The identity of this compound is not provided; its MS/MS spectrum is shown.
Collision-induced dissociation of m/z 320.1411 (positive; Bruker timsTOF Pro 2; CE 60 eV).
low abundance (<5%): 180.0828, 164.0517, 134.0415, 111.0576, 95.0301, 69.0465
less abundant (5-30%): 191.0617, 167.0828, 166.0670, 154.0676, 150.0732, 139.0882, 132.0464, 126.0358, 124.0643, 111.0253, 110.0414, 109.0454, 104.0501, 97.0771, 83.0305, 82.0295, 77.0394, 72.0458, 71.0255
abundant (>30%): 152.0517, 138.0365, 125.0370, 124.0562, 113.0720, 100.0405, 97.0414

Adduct [M+H]+ -> M = 320.1411 - 1.0073 = 319.1338 Da
10 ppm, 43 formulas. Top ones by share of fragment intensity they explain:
C13H19F2N3O4 -1.7 ppm, 93%
C16H18FN3O3 +1.9 ppm, 98%
C10H19FN7O2P +5.1 ppm, 99%
C13H22FN3O3S -8.7 ppm, 93%
Result: C16H18FN3O3 (+1.9 ppm, RDBE 9). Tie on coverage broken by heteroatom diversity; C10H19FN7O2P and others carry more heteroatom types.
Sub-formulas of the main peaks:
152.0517 C8H7FNO+, loss of C8H12N2O2
138.0365 C7H5FNO+, loss of C9H14N2O2
124.0562 C7H7FN+, loss of C9H12N2O3
113.0720 C5H9N2O+, loss of C11H10FNO2
100.0405 C4H6NO2+, loss of C12H13FN2O
97.0771 C5H9N2+, loss of C11H10FNO3
72.0458 C3H6NO+, loss of C13H13FN2O2
These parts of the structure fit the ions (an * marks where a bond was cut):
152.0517 *N1CCOc2ccc(F)cc21
113.0720 *c1nnc(C(C)C)o1
The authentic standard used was 1-(6-fluoro-3,4-dihydro-2H-1,4-benzoxazin-4-yl)-3-[5-(propan-2-yl)-1,3,4-oxadiazol-2-yl]propan-1-one, C16H18FN3O3, SMILES CC(C)c1nnc(CCC(=O)N2CCOc3ccc(F)cc32)o1.
